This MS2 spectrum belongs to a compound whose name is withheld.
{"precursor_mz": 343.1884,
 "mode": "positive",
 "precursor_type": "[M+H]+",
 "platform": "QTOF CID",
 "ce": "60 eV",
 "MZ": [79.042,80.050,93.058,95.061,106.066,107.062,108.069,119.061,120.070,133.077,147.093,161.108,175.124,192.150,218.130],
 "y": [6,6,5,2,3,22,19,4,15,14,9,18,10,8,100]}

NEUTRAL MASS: 342.1804
FRAGMENTS: 218.130 C12H16N3O+; 175.124 C11H15N2+; 161.108 C10H13N2+; 147.093 C9H11N2+; 133.077 C8H9N2+; 120.070 C7H8N2+; 108.069 C6H8N2+; 107.062 C6H7N2+
FORMULA: C17H22N6O2
RDBE: 10
SMILES: COc1cc(NC(=O)NCC2CCN(c3ccncc3)CC2)ncn1
